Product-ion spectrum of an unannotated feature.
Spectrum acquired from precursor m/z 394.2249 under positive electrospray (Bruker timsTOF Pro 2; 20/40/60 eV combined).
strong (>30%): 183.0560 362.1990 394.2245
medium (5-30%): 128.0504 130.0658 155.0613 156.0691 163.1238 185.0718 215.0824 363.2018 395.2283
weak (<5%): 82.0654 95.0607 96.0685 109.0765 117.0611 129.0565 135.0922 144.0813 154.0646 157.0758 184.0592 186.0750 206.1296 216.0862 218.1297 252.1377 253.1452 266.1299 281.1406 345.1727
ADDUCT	[M+H]+
NEUTRAL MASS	393.2165
PRECURSOR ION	C22H28N5O2+
FRAGMENTS	362.1990 C21H24N5O+, 215.0824 C12H11N2O2+, 183.0560 C11H7N2O+
NEUTRAL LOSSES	CH4O (methanol) to 362.1990
FORMULA	C22H27N5O2
RDBE	12
GROUPS	amide; methoxy; benzene ring; piperidine; imidazole; pyrazole
SMILES	COCc1c(C(=O)N2CCC(Cc3nccn3C)CC2)cnn1-c1ccccc1
